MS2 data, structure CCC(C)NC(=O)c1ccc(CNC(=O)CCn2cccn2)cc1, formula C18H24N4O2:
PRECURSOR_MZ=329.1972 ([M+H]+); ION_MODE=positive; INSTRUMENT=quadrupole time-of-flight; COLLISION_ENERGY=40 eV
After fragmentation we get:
69.045	14	C3H5N2+
72.082	6	C4H10N+
84.081	21	C5H10N+
91.055	19	C7H7+
105.072	8
106.065	27	C7H8N+
112.100	18
118.043	6	C8H6O+
123.056	35	C6H7N2O+
125.107	34
134.061	100	C8H8NO+
162.127	21	C11H16N+
188.072	17	C11H10NO2+
190.123	38	C12H16NO+
223.129	24
CCS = 183.7
